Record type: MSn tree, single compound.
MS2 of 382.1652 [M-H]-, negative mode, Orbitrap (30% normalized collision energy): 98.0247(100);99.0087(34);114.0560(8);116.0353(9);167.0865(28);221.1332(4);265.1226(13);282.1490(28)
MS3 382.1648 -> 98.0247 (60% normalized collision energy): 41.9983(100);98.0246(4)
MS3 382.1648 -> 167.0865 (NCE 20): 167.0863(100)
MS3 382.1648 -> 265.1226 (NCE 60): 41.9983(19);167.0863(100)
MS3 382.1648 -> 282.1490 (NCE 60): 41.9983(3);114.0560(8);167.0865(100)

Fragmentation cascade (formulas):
C22H24NO5- -(C18H20O3)-> C4H4NO2-
C22H24NO5- -(C9H13NO5)-> C13H11-
C22H24NO5- -(C4H7NO3)-> C18H17O2-
C22H24NO5- -(C4H4O3)-> C18H20NO2-
FORMULA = C22H25NO5
CLASS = Benzene and substituted derivatives / Biphenyls and derivatives
SMILES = CC(CC(Cc1ccc(-c2ccccc2)cc1)NC(=O)CCC(=O)O)C(=O)O
NAME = Sacubitrilat
